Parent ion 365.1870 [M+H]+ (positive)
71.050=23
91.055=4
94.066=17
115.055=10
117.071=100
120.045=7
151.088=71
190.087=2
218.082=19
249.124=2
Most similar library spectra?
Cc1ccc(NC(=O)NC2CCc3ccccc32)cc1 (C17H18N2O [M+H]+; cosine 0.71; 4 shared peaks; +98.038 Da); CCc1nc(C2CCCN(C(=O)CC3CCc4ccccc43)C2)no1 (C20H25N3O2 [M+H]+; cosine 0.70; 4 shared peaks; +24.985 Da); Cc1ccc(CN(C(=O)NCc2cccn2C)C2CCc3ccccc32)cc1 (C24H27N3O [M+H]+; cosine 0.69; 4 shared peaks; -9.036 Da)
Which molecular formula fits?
C22H24N2O3
Please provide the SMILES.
CN(C(=O)c1cccc(NC(=O)C2CCCO2)c1)C1CCc2ccccc21
Which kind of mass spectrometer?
Bruker timsTOF Pro 2
Energy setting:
40 eV
Collision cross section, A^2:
194.4
